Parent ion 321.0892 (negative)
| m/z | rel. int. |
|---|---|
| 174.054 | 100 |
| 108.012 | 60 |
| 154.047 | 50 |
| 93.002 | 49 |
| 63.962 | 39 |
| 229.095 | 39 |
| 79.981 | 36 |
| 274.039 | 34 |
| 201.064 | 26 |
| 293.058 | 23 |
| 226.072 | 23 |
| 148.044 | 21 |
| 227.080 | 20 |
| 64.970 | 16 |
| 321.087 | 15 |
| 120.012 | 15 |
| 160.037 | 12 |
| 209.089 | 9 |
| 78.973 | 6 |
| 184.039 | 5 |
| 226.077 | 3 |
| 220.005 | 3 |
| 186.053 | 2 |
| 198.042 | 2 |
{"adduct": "[M-H]-", "neutral_mass": "322.0963", "formula": "C13H17F3N2O2S", "fragments": "274.039 C11H9F3N2OS-, 229.095 C11H12F3N2-, 174.054 C8H7F3N-, 154.047 C8H6F2N-, 108.012 C2H6NO2S-, 93.002 C2H5O2S-, 79.981 H2NO2S-, 63.962 O2S-", "groups": "aniline nitrogen; sulfonamide; benzene ring; pyrrolidine; trifluoromethyl", "smiles": "S(=O)(=O)(CC)NC1CCN(c2ccc(C(F)(F)F)cc2)C1", "instrument": "Bruker timsTOF Pro 2", "collision_energy": "40 eV", "ccs": "172.8"}
